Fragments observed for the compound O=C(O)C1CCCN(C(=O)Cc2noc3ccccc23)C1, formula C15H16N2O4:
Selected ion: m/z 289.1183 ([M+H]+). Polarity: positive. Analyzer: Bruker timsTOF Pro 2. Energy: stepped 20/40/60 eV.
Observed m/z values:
Dominant [30-100%]: 112.0760 132.0450 289.1194
Intermediate [5-30%]: 77.0392 84.0812 102.0341 104.0499 130.0868 160.0400 271.1082
Minor [0-5%]: 105.0340 243.1134
